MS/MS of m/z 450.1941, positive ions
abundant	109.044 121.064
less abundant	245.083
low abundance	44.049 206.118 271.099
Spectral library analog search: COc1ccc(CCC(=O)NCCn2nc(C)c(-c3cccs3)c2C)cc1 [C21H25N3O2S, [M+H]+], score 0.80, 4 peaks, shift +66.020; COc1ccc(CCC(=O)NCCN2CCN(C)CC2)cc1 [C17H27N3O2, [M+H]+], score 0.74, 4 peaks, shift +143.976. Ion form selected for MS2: [M+H]+. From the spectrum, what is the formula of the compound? C24H24FN5O3. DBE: 15. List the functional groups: amide; methoxy; benzene ring; pyrazole; pyrimidine; aryl fluoride. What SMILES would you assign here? COc1ccc(CCC(=O)NCCn2ncc3c(=O)n(Cc4ccccc4F)cnc32)cc1. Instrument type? Orbitrap ID-X. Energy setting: 60% (normalized).
